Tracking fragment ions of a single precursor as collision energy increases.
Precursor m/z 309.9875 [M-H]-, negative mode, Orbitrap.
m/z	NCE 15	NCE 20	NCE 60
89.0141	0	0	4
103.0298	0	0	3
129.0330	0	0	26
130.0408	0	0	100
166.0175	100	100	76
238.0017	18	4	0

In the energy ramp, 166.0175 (C7H5ClN3-) starts as the base peak and 130.0408 (C7H4N3-) ends as it.
{"fragments": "238.0017 C9H5ClN3O3-, 166.0175 C7H5ClN3-, 130.0408 C7H4N3-, 129.0330 C7H3N3-", "formula": "C11H6ClN3O6", "name": "Lodoxamide", "smiles": "N#Cc1cc(NC(=O)C(=O)O)c(Cl)c(NC(=O)C(=O)O)c1"}
